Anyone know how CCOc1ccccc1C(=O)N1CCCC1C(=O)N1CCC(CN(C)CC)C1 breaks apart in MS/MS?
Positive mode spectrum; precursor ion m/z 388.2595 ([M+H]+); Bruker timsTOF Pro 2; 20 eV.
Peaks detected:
High, 30-100% | 388.261, 246.113, 218.118
Mid, 5-30% | 149.060
CCS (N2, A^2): 188.9
